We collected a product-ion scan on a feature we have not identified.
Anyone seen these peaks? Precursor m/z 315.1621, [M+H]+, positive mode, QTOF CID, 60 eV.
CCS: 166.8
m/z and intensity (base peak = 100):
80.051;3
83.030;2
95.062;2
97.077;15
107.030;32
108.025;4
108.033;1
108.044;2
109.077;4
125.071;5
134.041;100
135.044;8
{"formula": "C17H19FN4O", "groups": "secondary amine; nitrile; benzene ring; pyrazole; aryl fluoride", "smiles": "Cc1nn(C)cc1C1OCCC1NCc1cc(C#N)ccc1F"}
